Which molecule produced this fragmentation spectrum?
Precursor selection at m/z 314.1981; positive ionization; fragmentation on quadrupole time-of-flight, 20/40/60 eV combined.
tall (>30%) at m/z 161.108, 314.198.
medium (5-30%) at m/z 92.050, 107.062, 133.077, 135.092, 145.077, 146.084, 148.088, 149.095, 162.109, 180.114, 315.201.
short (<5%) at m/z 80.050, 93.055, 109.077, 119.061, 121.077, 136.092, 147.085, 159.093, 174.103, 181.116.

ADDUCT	[M+H]+
FORMULA	C17H23N5O
SMILES	COCc1nc(C)cc(N2CCN(c3cc(C)ccn3)CC2)n1
NAME	2-(methoxymethyl)-4-methyl-6-[4-(4-methylpyridin-2-yl)piperazin-1-yl]pyrimidine
